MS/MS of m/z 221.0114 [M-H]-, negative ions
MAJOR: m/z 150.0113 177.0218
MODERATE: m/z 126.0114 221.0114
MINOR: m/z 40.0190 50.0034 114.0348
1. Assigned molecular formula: C10H7ClN2O2
2. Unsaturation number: 8
3. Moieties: carboxylic acid; benzene ring; pyrazole; aryl chloride
4. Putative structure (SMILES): O=C(O)c1cnn(-c2ccc(Cl)cc2)c1
5. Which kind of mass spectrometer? Orbitrap ID-X, MSn scans merged into one pseudo-MS2
6. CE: NCE 15/20/40/60 merged
